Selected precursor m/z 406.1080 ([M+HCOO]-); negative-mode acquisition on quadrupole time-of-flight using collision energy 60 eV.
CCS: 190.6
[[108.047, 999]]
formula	C17H19N3O4S
smiles	Cc1ncccc1OC1CCN(S(=O)(=O)c2cccc(C(N)=O)c2)C1
